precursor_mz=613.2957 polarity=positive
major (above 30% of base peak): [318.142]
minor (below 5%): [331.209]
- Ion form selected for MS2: [2M+Na]+
- What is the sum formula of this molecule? C14H21N3O4
- Assign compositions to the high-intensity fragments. 318.142 C14H21N3NaO4+
- Instrument: Bruker timsTOF Pro 2
- Collision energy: stepped 20/40/60 eV
- Collision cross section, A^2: 248.4
